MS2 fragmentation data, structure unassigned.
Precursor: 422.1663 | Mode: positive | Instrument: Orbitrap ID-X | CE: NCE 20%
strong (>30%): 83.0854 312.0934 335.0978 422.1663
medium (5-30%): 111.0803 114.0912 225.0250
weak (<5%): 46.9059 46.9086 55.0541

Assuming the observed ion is [M+H]+, M is 422.1663 - 1.0073 = 421.1590 Da.
formula_candidates=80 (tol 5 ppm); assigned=C21H28ClN3O2S; error=-0.1 ppm; rdbe=9
Explained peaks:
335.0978 C17H20ClN2OS+, loss of morpholine (C4H9NO)
312.0934 C14H19ClN3OS+, loss of C7H10O
114.0912 C6H12NO+, loss of C15H17ClN2OS
111.0803 C7H11O+, loss of C14H18ClN3OS
83.0854 C6H11+, loss of C15H18ClN3O2S
Give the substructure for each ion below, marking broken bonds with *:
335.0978 *CCN(C(=O)C1CCCCC1)c1nc2c(C)c(Cl)ccc2s1
312.0934 *N(CCN1CCOCC1)c1nc2c(C)c(Cl)ccc2s1
114.0912 *CCN1CCOCC1
111.0803 *C(=O)C1CCCCC1
ID: Cc1c(Cl)ccc2sc(N(CCN3CCOCC3)C(=O)C3CCCCC3)nc12  FORMULA: C21H28ClN3O2S
